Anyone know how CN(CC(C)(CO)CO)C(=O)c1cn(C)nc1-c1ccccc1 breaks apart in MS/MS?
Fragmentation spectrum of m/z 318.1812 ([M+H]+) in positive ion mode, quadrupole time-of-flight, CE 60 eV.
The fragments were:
Dominant (>30%) | 185.0715 116.0499 142.0532 144.0449 77.0390
Intermediate (5-30%) | 128.0584 130.0658 130.0300
Ion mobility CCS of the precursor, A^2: 175.0
